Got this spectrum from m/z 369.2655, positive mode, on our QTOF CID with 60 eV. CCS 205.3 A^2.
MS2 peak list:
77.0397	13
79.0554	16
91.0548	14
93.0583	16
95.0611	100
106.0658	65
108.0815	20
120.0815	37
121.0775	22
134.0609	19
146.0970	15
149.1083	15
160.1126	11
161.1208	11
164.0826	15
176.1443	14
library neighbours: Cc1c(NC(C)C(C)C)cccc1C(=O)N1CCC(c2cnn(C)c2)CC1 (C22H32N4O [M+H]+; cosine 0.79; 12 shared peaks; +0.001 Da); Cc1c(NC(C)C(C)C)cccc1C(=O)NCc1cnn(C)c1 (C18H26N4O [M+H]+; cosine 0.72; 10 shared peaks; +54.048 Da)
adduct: [M+H]+
formula: C22H32N4O
groups: amide; aniline nitrogen; benzene ring; piperidine; pyrazole
smiles: Cc1n[nH]cc1C1CCN(C(=O)c2cccc(NCC(C)(C)C)c2C)CC1
